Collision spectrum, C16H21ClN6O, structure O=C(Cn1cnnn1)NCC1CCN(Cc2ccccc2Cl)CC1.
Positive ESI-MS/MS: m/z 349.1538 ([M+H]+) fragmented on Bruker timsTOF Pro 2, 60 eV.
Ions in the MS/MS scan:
89.039|21 [C7H5+]
96.081|2 [C6H10N+]
99.000|9
125.015|100 [C7H6Cl+]
